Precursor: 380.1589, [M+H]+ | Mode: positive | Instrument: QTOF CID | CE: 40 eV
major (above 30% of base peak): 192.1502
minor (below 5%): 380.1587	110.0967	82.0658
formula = C19H20F3N3O2
fragments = 110.0967 C7H12N+
smiles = FC(F)(F)c1ccc(C(=O)N2C3CCC2CC(c2ccnn2C)C3)c(O)c1
